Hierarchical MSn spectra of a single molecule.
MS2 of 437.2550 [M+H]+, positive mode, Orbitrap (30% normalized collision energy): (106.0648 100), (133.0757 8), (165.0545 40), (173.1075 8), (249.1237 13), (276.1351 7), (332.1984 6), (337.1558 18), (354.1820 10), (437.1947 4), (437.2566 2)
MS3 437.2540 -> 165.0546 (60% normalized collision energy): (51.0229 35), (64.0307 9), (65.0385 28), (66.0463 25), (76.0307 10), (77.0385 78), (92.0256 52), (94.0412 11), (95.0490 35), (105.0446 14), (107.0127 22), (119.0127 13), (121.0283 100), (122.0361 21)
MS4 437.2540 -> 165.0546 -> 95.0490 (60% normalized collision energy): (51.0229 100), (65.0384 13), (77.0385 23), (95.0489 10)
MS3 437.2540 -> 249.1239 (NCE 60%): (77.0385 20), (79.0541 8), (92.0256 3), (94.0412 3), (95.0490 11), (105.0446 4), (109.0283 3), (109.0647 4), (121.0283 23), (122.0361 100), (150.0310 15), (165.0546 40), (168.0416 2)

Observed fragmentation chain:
C25H33N4O3+ -(C16H24N4)-> C9H9O3+ -(C3H2O2)-> C6H7O+
C25H33N4O3+ -(C12H16N2)-> C13H17N2O3+
- Neutral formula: C25H32N4O3
- Resolved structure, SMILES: COc1cccc(C(=O)N2CCC3(C2)NCc2ccccc2N=C3NC(C)(C)C)c1OC
